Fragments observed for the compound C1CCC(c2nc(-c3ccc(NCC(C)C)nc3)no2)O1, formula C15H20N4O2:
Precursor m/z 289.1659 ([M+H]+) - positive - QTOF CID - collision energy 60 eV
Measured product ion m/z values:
high: 103.030	120.056 | mid: 76.019	93.045	136.051 | low: 118.041	121.040	135.067	163.061
